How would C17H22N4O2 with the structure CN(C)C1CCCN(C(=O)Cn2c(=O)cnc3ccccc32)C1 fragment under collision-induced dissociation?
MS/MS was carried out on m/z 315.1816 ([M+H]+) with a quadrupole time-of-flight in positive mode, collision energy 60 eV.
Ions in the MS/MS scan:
strong (>30%): 131.061 [C8H7N2+]
medium (5-30%): 84.081 [C5H10N+] 104.050 [C7H6N+]
weak (<5%): 77.039 [C6H5+] 159.056 [C9H7N2O+]
